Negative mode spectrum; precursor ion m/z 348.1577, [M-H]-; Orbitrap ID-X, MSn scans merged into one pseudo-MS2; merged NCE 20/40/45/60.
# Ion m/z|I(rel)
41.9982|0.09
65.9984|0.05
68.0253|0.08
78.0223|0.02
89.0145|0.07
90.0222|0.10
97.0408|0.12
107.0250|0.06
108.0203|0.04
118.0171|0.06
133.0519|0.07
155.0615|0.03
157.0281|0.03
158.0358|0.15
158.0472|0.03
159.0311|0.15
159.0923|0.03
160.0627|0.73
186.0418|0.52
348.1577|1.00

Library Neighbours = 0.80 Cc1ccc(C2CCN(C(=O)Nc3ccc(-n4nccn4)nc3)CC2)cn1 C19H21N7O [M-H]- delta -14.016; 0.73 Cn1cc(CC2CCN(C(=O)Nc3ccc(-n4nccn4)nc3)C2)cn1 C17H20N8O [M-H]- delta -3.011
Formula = C18H19N7O
Precursor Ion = C18H18N7O-
Fragments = 186.0418 C8H4N5O-; 160.0627 C7H6N5-; 118.0171 C6H2N2O-; 97.0408 C4H5N2O-; 90.0222 C5H2N2-; 89.0145 C5HN2-; 68.0253 C2H2N3-; 41.9982 CNO-
Diagnostic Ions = 41.9982 = cyanate
Smiles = O=C(Nc1ccc(-n2nccn2)nc1)N1CCC(c2cccnc2)CC1
